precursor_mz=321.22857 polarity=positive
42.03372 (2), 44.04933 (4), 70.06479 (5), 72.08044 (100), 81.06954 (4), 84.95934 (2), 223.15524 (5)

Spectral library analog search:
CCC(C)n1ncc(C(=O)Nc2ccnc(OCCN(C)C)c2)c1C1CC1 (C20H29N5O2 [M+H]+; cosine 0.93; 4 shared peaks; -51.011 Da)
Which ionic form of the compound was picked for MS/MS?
[M+H]+
Formulas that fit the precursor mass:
C17H28N4O2 (+0.2 ppm), C17H36OS2 (+1.7 ppm), C14H29FN4O3 (-3.4 ppm), C15H33N2O3P (-5.0 ppm); 7 CHNOPSFCl formulas within 5 ppm
Chemical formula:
C17H28N4O2
Which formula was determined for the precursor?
C17H29N4O2+
Substructure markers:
70.06479 = pyrrolinium (proline/pyrrolidine immonium)
How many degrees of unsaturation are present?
6
What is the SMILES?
CN(C)CCOc1cc(CNC(=O)N2CCCC2(C)C)ccn1
MS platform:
Orbitrap ID-X
Energy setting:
NCE 60
